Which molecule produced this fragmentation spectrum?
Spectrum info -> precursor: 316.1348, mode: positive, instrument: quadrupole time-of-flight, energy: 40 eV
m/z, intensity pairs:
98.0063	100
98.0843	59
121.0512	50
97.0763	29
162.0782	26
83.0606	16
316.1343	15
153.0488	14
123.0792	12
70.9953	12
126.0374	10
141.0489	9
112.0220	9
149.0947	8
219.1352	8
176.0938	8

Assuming [M+H]+, subtracting the adduct gives 316.1348 - 1.0073 = 315.1275 Da for the neutral.
formula_candidates=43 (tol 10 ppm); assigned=C14H17N7S; error=+2.9 ppm; rdbe=10
Assigned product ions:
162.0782 C7H8N5+, loss of C7H10N2S
153.0488 C7H9N2S+, loss of C7H9N5
141.0489 C6H9N2S+, loss of C8H9N5
126.0374 C6H8NS+, loss of C8H10N6
121.0512 C5H5N4+, loss of C9H13N3S
112.0220 C5H6NS+, loss of C9H12N6
98.0843 C5H10N2+, loss of C9H8N5S
98.0063 C4H4NS+, loss of C10H14N6
97.0763 C5H9N2+, loss of C9H9N5S
Match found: C14H17N7S / N1(c2ccc3nncn3n2)CCN(Cc2cscn2)CC1C
